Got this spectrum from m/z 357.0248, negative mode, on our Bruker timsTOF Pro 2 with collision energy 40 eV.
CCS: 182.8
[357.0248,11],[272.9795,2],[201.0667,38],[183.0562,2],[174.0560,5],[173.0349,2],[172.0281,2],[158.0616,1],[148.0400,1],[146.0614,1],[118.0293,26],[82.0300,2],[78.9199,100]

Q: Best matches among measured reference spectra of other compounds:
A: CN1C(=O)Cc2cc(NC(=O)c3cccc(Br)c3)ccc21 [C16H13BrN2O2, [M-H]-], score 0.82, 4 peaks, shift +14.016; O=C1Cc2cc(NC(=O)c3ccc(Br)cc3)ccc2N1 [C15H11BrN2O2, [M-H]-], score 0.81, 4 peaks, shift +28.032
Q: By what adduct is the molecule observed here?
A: [M-H]-
Q: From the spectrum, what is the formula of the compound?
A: C17H15BrN2O2
Q: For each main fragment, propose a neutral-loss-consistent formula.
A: 201.0667 C11H9N2O2-; 174.0560 C10H8NO2-; 118.0293 C7H4NO-; 78.9199 Br-
Q: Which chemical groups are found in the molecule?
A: amide, benzene ring, aryl bromide
Q: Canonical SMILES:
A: O=C(Nc1cccc(C(=O)NC2CC2)c1)c1cccc(Br)c1
